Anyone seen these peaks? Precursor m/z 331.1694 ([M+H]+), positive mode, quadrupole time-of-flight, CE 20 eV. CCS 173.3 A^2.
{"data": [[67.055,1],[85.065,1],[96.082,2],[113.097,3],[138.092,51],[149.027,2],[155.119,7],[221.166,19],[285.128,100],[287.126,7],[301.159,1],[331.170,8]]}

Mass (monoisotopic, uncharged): 330.1613
PRECURSOR_FORMULA: C15H27N2O4S+
Annotate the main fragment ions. 285.128 C13H21N2O3S+; 155.119 C8H15N2O+; 138.092 C8H12NO+
The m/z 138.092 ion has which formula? C8H12NO+
Neutral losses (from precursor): C2H6O (ethanol) to 285.128
Chemical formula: C15H26N2O4S
Sum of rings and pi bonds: 4
Detected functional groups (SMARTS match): sulfonamide
Please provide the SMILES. CCOC1(CS(=O)(=O)NC(C)Cc2c(C)noc2C)CCC1
Which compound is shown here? N-[1-(3,5-dimethyl-1,2-oxazol-4-yl)propan-2-yl]-1-(1-ethoxycyclobutyl)methanesulfonamide
